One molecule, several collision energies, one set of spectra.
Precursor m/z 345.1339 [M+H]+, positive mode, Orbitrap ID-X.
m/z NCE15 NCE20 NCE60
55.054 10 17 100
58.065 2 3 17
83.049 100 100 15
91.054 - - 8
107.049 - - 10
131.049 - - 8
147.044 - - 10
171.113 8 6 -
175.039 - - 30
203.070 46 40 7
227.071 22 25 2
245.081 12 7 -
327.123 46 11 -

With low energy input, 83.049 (C5H7O+) is the prominent product ion; with high energy input, 55.054 (C4H7+) is.
Q: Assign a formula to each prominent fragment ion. 327.123 C19H19O5+; 245.081 C14H13O4+; 227.071 C14H11O3+; 203.070 C12H11O3+; 175.039 C10H7O3+; 107.049 C7H7O+; 83.049 C5H7O+; 55.054 C4H7+
Composition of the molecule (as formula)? C19H20O6
Structural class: Phenylpropanoids and polyketides > Coumarins and derivatives > Pyranocoumarins
So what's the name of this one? Qianhucoumarin A
What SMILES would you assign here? CC=C(C)C(=O)OC1c2c(ccc3ccc(=O)oc23)OC(C)(C)C1O
